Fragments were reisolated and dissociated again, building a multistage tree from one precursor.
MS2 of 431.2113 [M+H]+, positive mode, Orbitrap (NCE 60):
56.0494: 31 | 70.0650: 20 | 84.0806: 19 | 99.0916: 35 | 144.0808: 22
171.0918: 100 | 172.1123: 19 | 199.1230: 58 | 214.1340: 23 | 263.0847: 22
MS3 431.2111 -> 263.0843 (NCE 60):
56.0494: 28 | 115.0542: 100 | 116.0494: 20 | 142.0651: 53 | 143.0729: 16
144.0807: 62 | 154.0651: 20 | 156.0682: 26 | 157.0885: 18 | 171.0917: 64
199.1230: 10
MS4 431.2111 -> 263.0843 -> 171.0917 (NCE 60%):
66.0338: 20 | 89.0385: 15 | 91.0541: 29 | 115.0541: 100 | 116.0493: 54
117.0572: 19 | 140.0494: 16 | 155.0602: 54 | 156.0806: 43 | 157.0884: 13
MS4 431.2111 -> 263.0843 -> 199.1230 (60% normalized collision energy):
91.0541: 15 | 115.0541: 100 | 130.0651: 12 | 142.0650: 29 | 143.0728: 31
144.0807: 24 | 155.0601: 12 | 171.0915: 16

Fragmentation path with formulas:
C22H31N4O3S+ -(C9H16N2O)-> C13H15N2O2S+ -(C2H4O2S)-> C11H11N2+
C22H31N4O3S+ -(C9H16N2O)-> C13H15N2O2S+ -(O2S)-> C13H15N2+
Q: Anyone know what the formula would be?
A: C22H30N4O3S
Q: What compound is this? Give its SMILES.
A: CC1=C(c2ccccc2)S(=O)(=O)N=C1N1CCCN(C(=O)NC2CCCCC2)CC1
Q: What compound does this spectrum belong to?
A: N-CYCLOHEXYL-4-(4-METHYL-1,1-DIOXIDO-5-PHENYL-3-ISOTHIAZOLYL)-1,4-DIAZEPANE-1-CARBOXAMIDE
